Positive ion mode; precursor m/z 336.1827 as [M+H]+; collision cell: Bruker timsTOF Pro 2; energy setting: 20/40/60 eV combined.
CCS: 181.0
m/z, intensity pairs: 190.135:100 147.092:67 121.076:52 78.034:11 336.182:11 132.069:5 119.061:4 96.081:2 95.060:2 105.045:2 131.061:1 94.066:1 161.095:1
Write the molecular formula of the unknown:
C19H21N5O
Resolved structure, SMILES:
CC(c1nc2ccccc2c(=O)[nH]1)N1CCN(c2ccccn2)CC1
